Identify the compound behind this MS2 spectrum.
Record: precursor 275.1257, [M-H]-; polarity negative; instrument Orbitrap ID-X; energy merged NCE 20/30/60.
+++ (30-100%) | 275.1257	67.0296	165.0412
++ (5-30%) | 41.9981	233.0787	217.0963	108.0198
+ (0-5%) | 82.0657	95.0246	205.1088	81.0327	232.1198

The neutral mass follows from [M-H]- as 275.1257 + 1.0073 = 276.1330 Da.
5 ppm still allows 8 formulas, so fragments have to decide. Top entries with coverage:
C12H24N2OS2 -0.1 ppm, 94%
C7H17ClN10 +1.3 ppm, 37%
C12H16N6O2 -1.8 ppm, 100%
C7H16F4N6O +2.9 ppm, 25%
C11H20N2O6 +3.0 ppm, 49%
Checked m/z 108.0198 again - fits C4H2N3O- under C12H16N6O2, nothing fits under C12H24N2OS2.
Final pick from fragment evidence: C12H16N6O2, at -1.8 ppm, RDBE 8.
The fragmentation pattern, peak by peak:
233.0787 C9H9N6O2-, loss of propene (C3H6)
217.0963 C10H11N5O-, loss of C2H4NO
165.0412 C6H5N4O2-, loss of C6H10N2
67.0296 C3H3N2-, loss of C9H12N4O2
41.9981 CNO-, loss of C11H15N5O; cyanate
Formula C12H16N6O2 - structure CC(C)n1nccc1C(=O)Nc1cnn(CC(N)=O)c1.
